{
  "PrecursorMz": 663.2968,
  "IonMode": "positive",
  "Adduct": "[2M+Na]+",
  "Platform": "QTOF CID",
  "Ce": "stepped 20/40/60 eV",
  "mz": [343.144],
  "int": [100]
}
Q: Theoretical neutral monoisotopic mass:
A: 320.1536
Q: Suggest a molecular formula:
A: C17H21FN2O3
